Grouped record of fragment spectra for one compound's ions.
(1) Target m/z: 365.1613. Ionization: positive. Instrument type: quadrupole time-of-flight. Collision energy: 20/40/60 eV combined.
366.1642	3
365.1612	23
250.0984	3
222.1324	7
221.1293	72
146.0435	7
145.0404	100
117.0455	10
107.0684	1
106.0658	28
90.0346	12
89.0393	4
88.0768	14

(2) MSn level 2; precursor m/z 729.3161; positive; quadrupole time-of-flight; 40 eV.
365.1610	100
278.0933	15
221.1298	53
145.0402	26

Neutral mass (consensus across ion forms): 364.1540 from 365.1613 as [M+H]+; 364.1544 from 729.3161 as [2M+H]+
Formula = C20H20N4O3
Fragments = from the [2M+H]+ precursor, 365.1610 C20H21N4O3+; 278.0933 C16H12N3O2+; 221.1298 C12H17N2O2+; 145.0402 C8H5N2O+
Smiles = O=C(Nc1ccc(CC(=O)N2CCOCC2)cc1)c1n[nH]c2ccccc12
Name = N-{4-[2-(morpholin-4-yl)-2-oxoethyl]phenyl}-1H-indazole-3-carboxamide
